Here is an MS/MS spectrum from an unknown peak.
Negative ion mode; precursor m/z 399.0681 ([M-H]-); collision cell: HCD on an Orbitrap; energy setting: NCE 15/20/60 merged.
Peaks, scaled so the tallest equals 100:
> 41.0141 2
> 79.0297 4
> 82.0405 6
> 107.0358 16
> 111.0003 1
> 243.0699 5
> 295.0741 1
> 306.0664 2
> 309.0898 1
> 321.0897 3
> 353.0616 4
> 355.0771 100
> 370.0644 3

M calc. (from [M-H]-): 399.0681 + 1.0073 = 400.0754 Da
Formula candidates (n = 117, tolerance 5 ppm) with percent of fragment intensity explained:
C11H21ClN6O4S2 -0.1 ppm, 100%
C10H18F5N4O3PS -0.9 ppm, 100%
C18H17N4O3PS -1.3 ppm, 100%
C19H17ClN4O2S -1.7 ppm, 100%
Candidates C19H17ClN4O2S and C11H21ClN6O4S2 explain the spectrum equally; C19H17ClN4O2S is correct (-1.7 ppm, RDBE 13).
Interpretation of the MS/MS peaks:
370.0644 C18H15ClN4OS-, loss of CHO
355.0771 C18H16ClN4S-, loss of carbon dioxide (CO2)
353.0616 C18H14ClN4S-, loss of formic acid (or H2O + CO) (CH2O2)
82.0405 C3H4N3-, loss of C16H12ClNO2S
79.0297 C4H3N2-, loss of C15H13ClN2O2S
Suggested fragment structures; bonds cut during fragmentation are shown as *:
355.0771 *CC1N=C(c2ccc(Cl)cc2)c2c(sc(C)c2C)-n2c(C)nnc21
353.0616 *CC1N=C(c2ccc(Cl)cc2)c2c(sc(C)c2C)-n2c(C)nnc21
82.0405 *c1nnc(C)n1*
Match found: C19H17ClN4O2S / Cc1sc2c(c1C)C(c1ccc(Cl)cc1)=NC(CC(=O)O)c1nnc(C)n1-2
